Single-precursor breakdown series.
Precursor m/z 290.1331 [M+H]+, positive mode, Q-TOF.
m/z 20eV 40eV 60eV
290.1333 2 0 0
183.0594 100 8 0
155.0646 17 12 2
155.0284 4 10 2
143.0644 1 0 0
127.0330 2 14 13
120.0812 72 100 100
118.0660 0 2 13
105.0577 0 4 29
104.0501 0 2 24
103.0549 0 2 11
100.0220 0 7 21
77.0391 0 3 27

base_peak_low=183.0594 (C8H11N2OS+); base_peak_high=120.0812 (C8H10N+)
FRAGMENTS: 183.0594 C8H11N2OS+, 155.0646 C7H11N2S+, 127.0330 C5H7N2S+, 120.0812 C8H10N+, 118.0660 C8H8N+, 105.0577 C7H7N+, 104.0501 C7H6N+, 103.0549 C8H7+
FORMULA: C15H19N3OS
SMILES: CCN(C(=O)CN(C)c1ccccc1)c1nc(C)cs1
NAME: N-ethyl-2-[methyl(phenyl)amino]-N-(4-methyl-1,3-thiazol-2-yl)acetamide
